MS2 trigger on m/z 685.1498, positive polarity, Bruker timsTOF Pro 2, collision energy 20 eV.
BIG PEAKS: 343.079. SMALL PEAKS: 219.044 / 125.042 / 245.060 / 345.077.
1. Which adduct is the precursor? [2M+H]+
2. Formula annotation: C14H18N2O4S2
3. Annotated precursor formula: C28H37N4O8S4+
4. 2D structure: CNS(=O)(=O)c1cc(C(=O)N(C)C(C)Cc2cccs2)co1
